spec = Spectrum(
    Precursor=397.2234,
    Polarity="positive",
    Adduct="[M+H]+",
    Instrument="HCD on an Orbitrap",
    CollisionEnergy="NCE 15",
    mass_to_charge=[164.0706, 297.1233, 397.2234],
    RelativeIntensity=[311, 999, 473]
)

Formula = C22H28N4O3
Fragments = 297.1233 C17H17N2O3+, 164.0706 C9H10NO2+
Smiles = c12ccc(C(CNC(=O)Nc3ccc(C)cc3)N3CCN(C)CC3)cc1OCO2
